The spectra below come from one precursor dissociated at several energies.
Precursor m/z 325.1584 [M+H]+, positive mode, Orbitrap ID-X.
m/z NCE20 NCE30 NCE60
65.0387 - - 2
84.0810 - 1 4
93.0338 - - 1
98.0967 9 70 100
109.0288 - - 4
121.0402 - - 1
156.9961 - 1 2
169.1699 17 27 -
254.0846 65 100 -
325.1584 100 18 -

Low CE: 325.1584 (C16H25N2O3S+) most intense. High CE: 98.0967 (C6H12N+) most intense.
- What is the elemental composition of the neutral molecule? C16H24N2O3S
- Best-matching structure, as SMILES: O=S(=O)(c1ccccc1O)N1CCC(CN2CCCC2)CC1
